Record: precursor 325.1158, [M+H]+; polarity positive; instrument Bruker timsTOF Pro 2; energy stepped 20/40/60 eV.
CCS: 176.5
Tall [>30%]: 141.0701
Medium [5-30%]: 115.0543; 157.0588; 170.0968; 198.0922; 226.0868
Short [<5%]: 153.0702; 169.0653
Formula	C16H15F3N2O2
Smiles	O=C(CNC(=O)Cc1ccc2ccccc2c1)NCC(F)(F)F
